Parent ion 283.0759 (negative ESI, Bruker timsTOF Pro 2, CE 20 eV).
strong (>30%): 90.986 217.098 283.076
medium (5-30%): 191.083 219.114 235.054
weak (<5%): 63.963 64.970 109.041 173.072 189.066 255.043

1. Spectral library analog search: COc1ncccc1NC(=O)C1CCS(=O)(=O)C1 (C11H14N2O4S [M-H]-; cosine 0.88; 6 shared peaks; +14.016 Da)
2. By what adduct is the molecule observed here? [M-H]-
3. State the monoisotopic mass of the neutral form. 284.0831
4. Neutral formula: C12H16N2O4S
5. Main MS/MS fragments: 219.114 C12H15N2O2-, 217.098 C12H13N2O2-, 90.986 C2H3O2S-
6. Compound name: N-(2-ethoxypyridin-3-yl)-1,1-dioxo-1lambda6-thiolane-3-carboxamide
7. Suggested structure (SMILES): c1cnc(OCC)c(NC(=O)C2CCS(=O)(=O)C2)c1
